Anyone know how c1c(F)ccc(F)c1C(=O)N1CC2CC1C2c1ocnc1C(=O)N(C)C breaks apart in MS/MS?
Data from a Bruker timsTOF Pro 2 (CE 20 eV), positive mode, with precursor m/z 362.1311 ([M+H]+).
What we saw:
Small	155.082 160.040 177.103 204.114 205.098
Medium	208.058 [C11H8F2NO+] 317.075 [C16H11F2N2O3+]
Large	141.015 [C7H3F2O+] 179.082 362.132 [C18H18F2N3O3+]
